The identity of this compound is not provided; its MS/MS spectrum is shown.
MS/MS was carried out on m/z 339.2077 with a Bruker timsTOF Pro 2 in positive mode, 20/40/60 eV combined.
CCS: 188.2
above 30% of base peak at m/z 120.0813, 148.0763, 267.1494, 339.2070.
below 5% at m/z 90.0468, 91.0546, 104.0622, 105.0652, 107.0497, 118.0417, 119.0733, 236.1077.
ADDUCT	[M+H]+
FORMULA	C21H26N2O2
GROUPS	amide, tertiary amine, benzene ring, morpholine
SMILES	CNC(=O)c1ccc(CN2CC(c3ccccc3)OCC2(C)C)cc1
